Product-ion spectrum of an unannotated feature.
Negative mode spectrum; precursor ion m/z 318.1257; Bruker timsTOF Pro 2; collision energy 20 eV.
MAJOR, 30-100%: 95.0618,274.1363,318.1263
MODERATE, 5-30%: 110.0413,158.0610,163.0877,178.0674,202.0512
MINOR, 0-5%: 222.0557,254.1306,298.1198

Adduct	[M-H]-
Neutral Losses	CO2 (carbon dioxide) to 274.1363
Formula	C16H18FN3O3
Smiles	Cc1cc(C)n(C(C)CC(=O)Nc2cc(C(=O)O)ccc2F)n1
